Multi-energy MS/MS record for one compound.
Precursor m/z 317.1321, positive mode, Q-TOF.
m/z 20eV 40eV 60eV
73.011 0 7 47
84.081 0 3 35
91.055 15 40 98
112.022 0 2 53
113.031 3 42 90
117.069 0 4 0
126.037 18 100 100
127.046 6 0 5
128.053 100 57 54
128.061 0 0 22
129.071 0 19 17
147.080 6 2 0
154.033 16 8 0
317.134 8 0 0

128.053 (C6H10NS+) dominates at low energy and 126.037 (C6H8NS+) at high energy.
adduct	[M+H-CH3OH]+
fragments	154.033 C7H8NOS+, 129.071 C10H9+, 128.061 C10H8+, 128.053 C6H10NS+, 126.037 C6H8NS+, 113.031 C5H7NS+, 112.022 C5H6NS+, 91.055 C7H7+
formula	C18H24N2O3S
smiles	C(O)(Cc1ccccc1)C(C)NC(=O)c1sc(C(C)OC)nc1C
